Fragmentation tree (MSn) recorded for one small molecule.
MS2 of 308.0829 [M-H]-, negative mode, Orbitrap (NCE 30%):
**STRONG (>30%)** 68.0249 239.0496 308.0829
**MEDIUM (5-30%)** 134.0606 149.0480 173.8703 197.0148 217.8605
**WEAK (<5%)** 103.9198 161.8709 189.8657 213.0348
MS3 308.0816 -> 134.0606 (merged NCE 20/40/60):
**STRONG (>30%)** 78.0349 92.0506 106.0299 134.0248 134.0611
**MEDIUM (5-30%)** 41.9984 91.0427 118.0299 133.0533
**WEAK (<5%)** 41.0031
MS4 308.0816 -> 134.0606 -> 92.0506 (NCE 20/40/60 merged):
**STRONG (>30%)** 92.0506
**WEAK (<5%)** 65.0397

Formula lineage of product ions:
C12H14N5O3S- -(C4H6N4O2S)-> C8H8NO- -(C2H2O)-> C6H6N-
Which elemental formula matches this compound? C12H15N5O3S
Candidate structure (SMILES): CC(=O)Nc1ccc(S(=O)(=O)NCCn2cncn2)cc1
